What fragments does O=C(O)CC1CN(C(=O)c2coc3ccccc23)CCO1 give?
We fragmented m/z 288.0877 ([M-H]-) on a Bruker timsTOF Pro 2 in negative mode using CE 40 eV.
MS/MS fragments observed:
strong (>30%): 117.0345 [C8H5O-]
medium (5-30%): 199.0645 [C12H9NO2-] 133.0302 198.0567 [C12H8NO2-] 157.0661 144.0456 [C9H6NO-]
weak (<5%): 186.0939 [C12H12NO-] 170.0604 [C11H8NO-] 156.0577 107.0517 93.0343 [C6H5O-] 214.0858
Collision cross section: 168.5
